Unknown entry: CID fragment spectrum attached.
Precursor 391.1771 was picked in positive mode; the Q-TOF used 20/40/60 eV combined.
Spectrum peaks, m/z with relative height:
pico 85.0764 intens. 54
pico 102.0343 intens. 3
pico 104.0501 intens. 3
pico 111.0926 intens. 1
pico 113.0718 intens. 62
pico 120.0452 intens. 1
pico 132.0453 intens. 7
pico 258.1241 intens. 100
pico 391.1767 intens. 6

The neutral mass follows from [M+H]+ as 391.1771 - 1.0073 = 390.1698 Da.
Against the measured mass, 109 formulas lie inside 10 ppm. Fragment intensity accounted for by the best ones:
C15H22N10OS -0.1 ppm, 100%
C19H23FN4O4 -1.3 ppm, 100%
C22H22N4O3 +1.6 ppm, 100%
Candidate C22H22N4O3 preferred (+1.6 ppm, RDBE 14); candidates such as C15H22N10OS achieve the same coverage only with more heteroatom kinds.
Observed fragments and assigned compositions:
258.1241 C14H16N3O2+, loss of C8H7NO
132.0453 C8H6NO+, loss of C14H17N3O2
113.0718 C5H9N2O+, loss of C17H14N2O2
102.0343 C7H4N+, loss of C15H19N3O3
85.0764 C4H9N2+, loss of C18H14N2O3
Possible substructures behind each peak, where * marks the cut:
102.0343 *c1cccc(C#N)c1
Which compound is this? 3-(3-{2-[(1,3-benzoxazol-2-yl)methyl]-3-oxopiperazin-1-yl}propoxy)benzonitrile, C22H22N4O3, SMILES N#Cc1cccc(OCCCN2CCNC(=O)C2Cc2nc3ccccc3o2)c1.
